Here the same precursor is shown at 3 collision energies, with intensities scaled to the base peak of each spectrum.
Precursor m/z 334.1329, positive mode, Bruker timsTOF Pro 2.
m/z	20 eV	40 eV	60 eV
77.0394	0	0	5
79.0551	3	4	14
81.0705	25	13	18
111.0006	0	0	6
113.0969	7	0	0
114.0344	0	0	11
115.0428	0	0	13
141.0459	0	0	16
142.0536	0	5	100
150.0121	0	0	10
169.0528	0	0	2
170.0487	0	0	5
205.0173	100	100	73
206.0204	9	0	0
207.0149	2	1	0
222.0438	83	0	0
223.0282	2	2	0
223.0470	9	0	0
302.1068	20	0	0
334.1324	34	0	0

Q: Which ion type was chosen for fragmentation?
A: [M+H]+
Q: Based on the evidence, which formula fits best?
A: C17H20ClN3O2
Q: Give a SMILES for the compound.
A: COC1CCC(NC(=O)c2ccn(-c3ccc(Cl)cc3)n2)CC1
Q: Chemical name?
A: 1-(4-chlorophenyl)-N-(4-methoxycyclohexyl)-1H-pyrazole-3-carboxamide
